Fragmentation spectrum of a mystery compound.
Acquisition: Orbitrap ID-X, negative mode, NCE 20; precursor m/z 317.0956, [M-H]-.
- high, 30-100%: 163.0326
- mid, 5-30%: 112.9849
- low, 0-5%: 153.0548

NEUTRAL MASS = 318.1038
FORMULA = C16H18N2O3S
RDBE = 9
SMILES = Cc1cccc2sc(NC(=O)C3CCCCC3C(=O)O)nc12
NAME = 2-{[(4-methyl-1,3-benzothiazol-2-yl)amino]carbonyl}cyclohexanecarboxylic acid
